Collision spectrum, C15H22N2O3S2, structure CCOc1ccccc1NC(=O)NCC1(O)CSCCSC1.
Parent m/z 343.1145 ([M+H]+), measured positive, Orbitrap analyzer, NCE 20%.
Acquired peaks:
70.0649 35 C4H8N+
138.0911 101 C8H12NO+
145.0137 999 C6H9S2+
162.0404 60 C6H12NS2+
325.1035 259 C15H21N2O2S2+
